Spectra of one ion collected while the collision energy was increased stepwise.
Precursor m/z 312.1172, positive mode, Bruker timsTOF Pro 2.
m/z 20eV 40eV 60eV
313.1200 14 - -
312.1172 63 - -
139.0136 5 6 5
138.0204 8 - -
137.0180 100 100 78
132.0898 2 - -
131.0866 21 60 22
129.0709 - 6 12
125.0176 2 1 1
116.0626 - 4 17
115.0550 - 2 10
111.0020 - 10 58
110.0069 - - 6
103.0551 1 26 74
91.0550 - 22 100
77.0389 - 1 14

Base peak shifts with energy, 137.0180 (C6H5N2S+) first, then 91.0550 (C7H7+) at the top of the ramp.
1. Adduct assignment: [M+H]+
2. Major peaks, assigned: 137.0180 C6H5N2S+, 131.0866 C10H11+, 129.0709 C10H9+, 116.0626 C9H8+, 103.0551 C8H7+, 91.0550 C7H7+, 77.0389 C6H5+
3. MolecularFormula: C17H17N3OS
4. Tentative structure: O=C(NCc1cn2ccsc2n1)C1(c2ccccc2)CCC1
5. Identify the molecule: N-({imidazo[2,1-b][1,3]thiazol-6-yl}methyl)-1-phenylcyclobutane-1-carboxamide
